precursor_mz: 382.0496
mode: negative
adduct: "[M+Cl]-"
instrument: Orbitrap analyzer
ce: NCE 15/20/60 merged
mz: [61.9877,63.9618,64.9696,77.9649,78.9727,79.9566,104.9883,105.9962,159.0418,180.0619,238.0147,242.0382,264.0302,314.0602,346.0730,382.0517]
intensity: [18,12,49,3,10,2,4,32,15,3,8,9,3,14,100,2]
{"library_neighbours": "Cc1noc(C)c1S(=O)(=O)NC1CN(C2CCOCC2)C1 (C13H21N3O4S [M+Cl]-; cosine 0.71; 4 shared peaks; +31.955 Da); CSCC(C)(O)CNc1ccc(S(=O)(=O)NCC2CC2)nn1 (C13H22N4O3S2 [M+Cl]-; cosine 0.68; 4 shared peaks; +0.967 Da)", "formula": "C15H16F3NO3S", "fragments": "346.0730 C15H15F3NO3S-, 105.9962 C2H4NO2S-, 78.9727 HNO2S-, 64.9696 HO2S-, 63.9618 O2S-", "groups": "sulfonamide, benzene ring, furan, trifluoromethyl", "smiles": "CC(Cc1ccco1)NS(=O)(=O)Cc1ccc(C(F)(F)F)cc1"}
